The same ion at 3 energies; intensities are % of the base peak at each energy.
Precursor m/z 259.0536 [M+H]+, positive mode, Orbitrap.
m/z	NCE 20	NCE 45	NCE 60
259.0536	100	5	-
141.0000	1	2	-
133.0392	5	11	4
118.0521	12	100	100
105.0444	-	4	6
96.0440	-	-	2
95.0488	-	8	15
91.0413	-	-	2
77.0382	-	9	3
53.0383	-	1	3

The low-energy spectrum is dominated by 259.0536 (C13H11N2O2S+), the high-energy spectrum by 118.0521 (C7H6N2+).
Anyone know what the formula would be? C13H10N2O2S
Library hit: 1-(Phenylsulfonyl)-4-azaindole
Which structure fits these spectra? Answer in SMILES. O=S(=O)(c1ccccc1)n1ccc2ncccc21
